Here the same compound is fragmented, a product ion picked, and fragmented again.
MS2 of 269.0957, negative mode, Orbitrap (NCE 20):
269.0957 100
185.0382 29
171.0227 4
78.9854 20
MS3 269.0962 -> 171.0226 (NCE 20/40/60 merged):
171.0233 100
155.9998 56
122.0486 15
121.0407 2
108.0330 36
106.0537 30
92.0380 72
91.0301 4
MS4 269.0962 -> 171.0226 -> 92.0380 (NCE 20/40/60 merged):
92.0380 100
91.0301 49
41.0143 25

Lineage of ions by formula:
C12H17N2O3S- -(C6H10O)-> C6H7N2O2S- -(CH3O2S)-> C5H4N2-
- Which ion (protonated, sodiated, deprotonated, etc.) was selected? [M-H]-
- Determine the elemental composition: C12H18N2O3S
- Annotation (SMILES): CS(=O)(=O)c1ccc(NCC2(O)CCCC2)nc1
